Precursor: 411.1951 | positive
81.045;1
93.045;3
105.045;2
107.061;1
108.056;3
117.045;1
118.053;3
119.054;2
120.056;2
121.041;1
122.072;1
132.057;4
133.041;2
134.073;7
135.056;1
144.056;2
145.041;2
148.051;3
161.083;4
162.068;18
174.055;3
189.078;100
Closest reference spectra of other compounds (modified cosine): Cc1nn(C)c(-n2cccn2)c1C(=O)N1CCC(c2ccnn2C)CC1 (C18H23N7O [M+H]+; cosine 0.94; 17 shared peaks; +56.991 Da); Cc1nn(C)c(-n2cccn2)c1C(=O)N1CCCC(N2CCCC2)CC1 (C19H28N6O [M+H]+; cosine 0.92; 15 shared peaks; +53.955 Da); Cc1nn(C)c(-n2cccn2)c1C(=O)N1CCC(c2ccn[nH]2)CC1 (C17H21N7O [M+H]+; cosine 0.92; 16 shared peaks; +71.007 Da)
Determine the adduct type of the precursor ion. [M+H]+
Computed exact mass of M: 410.1867
Formula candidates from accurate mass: C21H23FN6O2 (+2.9 ppm), C12H26F4N6O5 (-5.5 ppm), C21H28F2N2O2S (+9.4 ppm); 117 CHNOPSFCl formulas within 10 ppm
Which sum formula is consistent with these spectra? C21H23FN6O2
Identify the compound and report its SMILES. c1cc(F)ccc1C(=O)NC1CCN(C(=O)c2c(C)nn(C)c2-n2cccn2)CC1
Which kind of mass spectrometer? Bruker timsTOF Pro 2
CE: 60 eV
Collision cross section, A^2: 199.4
